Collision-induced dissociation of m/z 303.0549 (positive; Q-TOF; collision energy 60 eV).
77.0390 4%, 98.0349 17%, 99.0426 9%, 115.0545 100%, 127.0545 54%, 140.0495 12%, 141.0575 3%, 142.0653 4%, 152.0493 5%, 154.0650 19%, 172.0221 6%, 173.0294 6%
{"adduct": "[M+H]+", "formula": "C13H10N4O3S", "fragments": "154.0650 C11H8N+, 127.0545 C10H7+, 98.0349 C3H4N3O+", "smiles": "c1(CN2c3cccc4cccc(c34)S2(=O)=O)nc(=O)[nH][nH]1"}
